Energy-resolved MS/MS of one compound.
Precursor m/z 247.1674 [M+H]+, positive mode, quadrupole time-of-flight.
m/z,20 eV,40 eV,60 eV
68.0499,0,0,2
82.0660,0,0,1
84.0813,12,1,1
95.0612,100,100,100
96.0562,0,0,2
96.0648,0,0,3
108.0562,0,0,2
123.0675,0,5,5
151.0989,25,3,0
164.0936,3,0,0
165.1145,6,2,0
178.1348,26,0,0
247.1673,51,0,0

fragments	178.1348 C10H16N3+; 151.0989 C7H11N4+; 95.0612 C5H7N2+; 84.0813 C5H10N+
formula	C12H18N6
smiles	Cn1nccc1CN1CCCCC1c1nc[nH]n1
name	1-[(1-methyl-1H-pyrazol-5-yl)methyl]-2-(1H-1,2,4-triazol-3-yl)piperidine
